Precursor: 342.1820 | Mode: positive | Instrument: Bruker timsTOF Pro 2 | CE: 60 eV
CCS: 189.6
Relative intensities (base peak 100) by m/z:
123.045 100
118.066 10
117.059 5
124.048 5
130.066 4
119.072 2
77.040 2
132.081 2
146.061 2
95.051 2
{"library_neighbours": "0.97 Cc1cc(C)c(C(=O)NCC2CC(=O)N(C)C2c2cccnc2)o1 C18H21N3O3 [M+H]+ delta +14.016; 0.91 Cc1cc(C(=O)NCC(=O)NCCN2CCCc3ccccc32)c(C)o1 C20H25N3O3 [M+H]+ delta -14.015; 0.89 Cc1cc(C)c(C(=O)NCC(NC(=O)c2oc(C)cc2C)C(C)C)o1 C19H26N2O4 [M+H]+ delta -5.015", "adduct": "[M+H]+", "neutral_mass": "341.1739", "formula": "C19H23N3O3", "groups": "amide; lactam; pyridine; furan", "smiles": "CCN1C(=O)CC(CNC(=O)c2oc(C)cc2C)C1c1cccnc1", "name": "N-{[(2R,3S)-1-ethyl-5-oxo-2-(pyridin-3-yl)pyrrolidin-3-yl]methyl}-3,5-dimethylfuran-2-carboxamide"}
